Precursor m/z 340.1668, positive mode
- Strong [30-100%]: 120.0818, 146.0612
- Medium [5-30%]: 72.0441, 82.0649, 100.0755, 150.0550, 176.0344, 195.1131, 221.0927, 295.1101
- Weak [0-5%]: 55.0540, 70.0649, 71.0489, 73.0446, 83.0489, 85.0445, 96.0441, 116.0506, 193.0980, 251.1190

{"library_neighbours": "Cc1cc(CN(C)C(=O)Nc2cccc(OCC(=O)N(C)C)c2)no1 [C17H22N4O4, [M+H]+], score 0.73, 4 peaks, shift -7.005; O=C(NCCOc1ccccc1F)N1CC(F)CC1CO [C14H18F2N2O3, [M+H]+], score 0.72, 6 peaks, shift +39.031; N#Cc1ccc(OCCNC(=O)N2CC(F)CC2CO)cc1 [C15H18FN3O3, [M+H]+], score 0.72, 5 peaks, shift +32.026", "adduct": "[M+H]+", "candidate_formulas": "C16H22FN3O4 (+0.3 ppm), C9H22FN9O2S (-1.8 ppm), C10H26N7O2PS (-3.3 ppm); 22 CHNOPSFCl formulas within 5 ppm", "formula": "C16H22FN3O4", "fragments": "195.1131 C10H15N2O2+; 176.0344 C9H6NO3+; 146.0612 C6H9FNO2+; 120.0818 C5H11FNO+; 72.0441 C3H6NO+", "smiles": "C1CN(C(=O)Nc2ccc(C(=O)N(C)C)cc2OC)CC1(F)CO", "instrument": "Orbitrap ID-X", "collision_energy": "30% (normalized)"}
